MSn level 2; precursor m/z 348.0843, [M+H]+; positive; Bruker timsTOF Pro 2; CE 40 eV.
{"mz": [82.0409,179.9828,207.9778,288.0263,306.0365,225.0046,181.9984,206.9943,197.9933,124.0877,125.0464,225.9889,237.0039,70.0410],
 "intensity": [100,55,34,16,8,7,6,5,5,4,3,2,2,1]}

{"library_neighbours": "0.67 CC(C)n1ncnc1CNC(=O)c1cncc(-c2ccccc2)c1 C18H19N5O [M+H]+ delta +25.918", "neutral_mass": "347.0761", "formula": "C13H13ClF3N5O", "fragments": "288.0263 C10H6ClF3N5+, 207.9778 C7H2ClF3NO+, 179.9828 C6H2ClF3N+", "smiles": "CC(C)n1ncnc1CNC(=O)c1ncc(C(F)(F)F)cc1Cl"}
